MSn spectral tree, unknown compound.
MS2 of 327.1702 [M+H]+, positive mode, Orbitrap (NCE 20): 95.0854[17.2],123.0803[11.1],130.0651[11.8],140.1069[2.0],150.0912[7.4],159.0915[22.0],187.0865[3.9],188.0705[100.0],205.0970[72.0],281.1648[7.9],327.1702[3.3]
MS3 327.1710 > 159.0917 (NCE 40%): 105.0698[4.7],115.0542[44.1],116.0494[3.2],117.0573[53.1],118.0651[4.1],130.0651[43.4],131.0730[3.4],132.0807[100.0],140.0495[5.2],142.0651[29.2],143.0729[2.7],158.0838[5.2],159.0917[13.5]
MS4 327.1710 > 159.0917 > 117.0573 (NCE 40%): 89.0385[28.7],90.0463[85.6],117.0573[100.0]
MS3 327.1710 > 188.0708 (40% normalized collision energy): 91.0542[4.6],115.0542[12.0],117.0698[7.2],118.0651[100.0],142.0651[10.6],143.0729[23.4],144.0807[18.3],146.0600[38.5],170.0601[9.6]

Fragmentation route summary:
C19H23N2O3+ -(C9H12O3)-> C10H11N2+ -(C2H4N)-> C8H7N+
C19H23N2O3+ -(C8H13NO)-> C11H10NO2+
Give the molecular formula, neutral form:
C19H22N2O3
Please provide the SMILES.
O=C(CC1=CCCCC1)NC(Cc1c[nH]c2ccccc12)C(=O)O
